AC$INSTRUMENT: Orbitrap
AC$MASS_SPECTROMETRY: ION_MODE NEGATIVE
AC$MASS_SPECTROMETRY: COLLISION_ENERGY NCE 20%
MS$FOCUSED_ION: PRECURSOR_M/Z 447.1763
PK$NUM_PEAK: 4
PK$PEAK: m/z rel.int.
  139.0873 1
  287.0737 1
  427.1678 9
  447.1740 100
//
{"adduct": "[M-H]-", "formula": "C21H23F3N6O2", "groups": "alcohol, aniline nitrogen, benzene ring, imidazole, pyrimidine, aryl fluoride", "smiles": "OC1CCC(Nc2ncc3nc(Nc4c(F)cc(F)cc4F)n(C4CCOC4)c3n2)CC1", "name": "Tanzisertib"}
